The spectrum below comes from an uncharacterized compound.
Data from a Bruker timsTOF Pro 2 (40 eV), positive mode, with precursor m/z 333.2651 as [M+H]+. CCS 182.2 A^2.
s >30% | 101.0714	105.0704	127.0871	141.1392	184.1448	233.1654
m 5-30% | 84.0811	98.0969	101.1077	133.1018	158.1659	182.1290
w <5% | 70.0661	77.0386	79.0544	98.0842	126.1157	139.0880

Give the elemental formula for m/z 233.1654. C14H21N2O+. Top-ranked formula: C19H32N4O. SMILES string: Cc1cccc(C(C)CNC(=O)NC(C)CN2CCN(C)CC2)c1.
